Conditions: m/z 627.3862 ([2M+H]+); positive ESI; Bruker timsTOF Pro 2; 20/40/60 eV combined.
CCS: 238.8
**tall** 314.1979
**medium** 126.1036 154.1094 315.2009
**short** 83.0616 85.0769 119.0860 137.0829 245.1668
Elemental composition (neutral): C17H23N5O. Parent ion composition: C34H47N10O2+. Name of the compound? 3-(2,4-dimethylphenyl)-N-[(3R,4S)-4-(1H-1,2,3-triazol-1-yl)pyrrolidin-3-yl]propanamide. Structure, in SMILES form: Cc1ccc(CCC(=O)NC2CNCC2n2ccnn2)c(C)c1.
